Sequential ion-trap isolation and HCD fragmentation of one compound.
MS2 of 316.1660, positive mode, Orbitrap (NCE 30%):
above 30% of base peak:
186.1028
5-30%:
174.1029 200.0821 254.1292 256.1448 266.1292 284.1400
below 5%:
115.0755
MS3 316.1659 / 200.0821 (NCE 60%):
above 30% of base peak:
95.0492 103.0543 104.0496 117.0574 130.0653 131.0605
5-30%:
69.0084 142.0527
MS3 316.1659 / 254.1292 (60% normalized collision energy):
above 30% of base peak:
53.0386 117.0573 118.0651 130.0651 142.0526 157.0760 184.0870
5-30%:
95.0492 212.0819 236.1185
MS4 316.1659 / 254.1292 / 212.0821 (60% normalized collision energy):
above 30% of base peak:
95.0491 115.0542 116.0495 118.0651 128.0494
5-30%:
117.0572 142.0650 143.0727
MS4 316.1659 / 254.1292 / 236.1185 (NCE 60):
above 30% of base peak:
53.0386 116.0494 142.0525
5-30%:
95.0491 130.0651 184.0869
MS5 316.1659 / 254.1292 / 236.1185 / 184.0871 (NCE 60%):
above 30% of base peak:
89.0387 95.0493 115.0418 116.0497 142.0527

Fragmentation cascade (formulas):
C17H22N3O3+, minus C6H12O2 gives C11H10N3O+
C17H22N3O3+, minus C2H6O2 gives C15H16N3O+, minus C3H6 gives C12H10N3O+
C17H22N3O3+, minus C2H6O2 gives C15H16N3O+, minus H2O gives C15H14N3+, minus C4H4 gives C11H10N3+
Adduct: [M+H]+
Formula: C17H21N3O3
Smiles: COC1(C(=O)Nc2cc(C)n(-c3ccccc3)n2)CCOCC1
